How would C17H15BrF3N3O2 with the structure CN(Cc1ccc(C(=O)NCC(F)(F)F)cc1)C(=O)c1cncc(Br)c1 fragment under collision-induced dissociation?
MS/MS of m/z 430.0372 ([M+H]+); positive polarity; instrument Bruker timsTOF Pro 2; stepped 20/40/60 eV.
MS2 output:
89.039 6
90.047 5
91.054 2
107.049 3
117.058 2
118.042 8
119.073 8
155.945 11
156.952 5
168.062 7
183.940 21
185.956 7
188.068 76
196.971 5
216.063 62
276.998 4
331.009 100
430.038 58
